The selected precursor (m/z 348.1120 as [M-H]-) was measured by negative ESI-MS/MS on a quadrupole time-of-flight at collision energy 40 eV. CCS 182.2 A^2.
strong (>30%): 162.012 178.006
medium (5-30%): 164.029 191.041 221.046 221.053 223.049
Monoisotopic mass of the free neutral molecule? 349.1193. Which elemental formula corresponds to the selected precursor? C17H19ClN3O3-. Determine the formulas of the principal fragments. 164.029 C9H7ClN-; 162.012 C9H5ClN-. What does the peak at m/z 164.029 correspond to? C9H7ClN-. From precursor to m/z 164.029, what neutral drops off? C8H12N2O3. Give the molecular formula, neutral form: C17H20ClN3O3. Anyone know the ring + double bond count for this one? 9. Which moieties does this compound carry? carboxylic acid, tertiary amine, aniline nitrogen, benzene ring, pyridine, morpholine, aryl chloride. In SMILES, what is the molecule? CN(CC(=O)O)CC1CN(c2ccnc3c(Cl)cccc23)CCO1.
